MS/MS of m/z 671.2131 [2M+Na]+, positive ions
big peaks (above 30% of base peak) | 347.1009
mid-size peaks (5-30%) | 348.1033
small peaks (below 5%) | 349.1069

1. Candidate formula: C18H16N2O4
2. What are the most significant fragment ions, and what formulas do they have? 347.1009 C18H16N2NaO4+
3. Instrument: Bruker timsTOF Pro 2
4. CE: 20/40/60 eV combined
5. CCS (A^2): 240.5
